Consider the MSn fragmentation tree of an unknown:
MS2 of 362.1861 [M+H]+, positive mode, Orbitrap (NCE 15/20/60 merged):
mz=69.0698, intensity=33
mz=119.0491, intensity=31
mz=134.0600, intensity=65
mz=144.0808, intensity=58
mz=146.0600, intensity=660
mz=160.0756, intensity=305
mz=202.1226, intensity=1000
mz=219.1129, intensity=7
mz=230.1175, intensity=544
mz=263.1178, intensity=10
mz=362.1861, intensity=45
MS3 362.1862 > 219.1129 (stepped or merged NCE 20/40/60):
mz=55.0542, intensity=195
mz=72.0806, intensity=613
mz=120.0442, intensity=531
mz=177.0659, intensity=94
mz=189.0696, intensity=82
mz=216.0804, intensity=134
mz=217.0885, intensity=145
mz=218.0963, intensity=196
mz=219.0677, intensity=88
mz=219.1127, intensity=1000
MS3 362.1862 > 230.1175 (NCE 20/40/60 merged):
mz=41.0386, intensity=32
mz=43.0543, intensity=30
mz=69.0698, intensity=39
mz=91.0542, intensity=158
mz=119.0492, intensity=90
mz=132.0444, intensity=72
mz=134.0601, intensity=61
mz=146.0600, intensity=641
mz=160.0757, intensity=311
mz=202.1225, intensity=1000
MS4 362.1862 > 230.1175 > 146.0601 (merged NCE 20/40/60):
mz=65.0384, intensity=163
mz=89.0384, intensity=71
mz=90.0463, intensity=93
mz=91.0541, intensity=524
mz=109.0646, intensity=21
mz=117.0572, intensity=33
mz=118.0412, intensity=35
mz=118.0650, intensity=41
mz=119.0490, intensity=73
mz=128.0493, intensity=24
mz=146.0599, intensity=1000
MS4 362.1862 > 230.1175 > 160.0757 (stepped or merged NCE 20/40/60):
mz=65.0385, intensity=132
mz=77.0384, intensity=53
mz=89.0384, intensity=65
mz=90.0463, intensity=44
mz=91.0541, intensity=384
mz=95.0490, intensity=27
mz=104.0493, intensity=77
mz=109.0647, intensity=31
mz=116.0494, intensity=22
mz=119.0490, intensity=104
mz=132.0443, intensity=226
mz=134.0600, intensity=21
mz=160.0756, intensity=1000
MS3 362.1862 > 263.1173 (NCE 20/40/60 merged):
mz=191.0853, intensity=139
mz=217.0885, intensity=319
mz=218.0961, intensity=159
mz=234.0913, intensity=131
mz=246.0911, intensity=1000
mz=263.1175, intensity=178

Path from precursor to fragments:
C22H24N3O2+ -(C8H8N2)-> C14H16NO2+ -(C5H8O)-> C9H8NO+
C22H24N3O2+ -(C8H8N2)-> C14H16NO2+ -(C4H6O)-> C10H10NO+
Formula	C22H23N3O2
Class	Carboxylic acids and derivatives / Amino acids, peptides, and analogues
Smiles	CC(C)CC(C(=O)Nc1cccc2[nH]ccc12)N1Cc2ccccc2C1=O
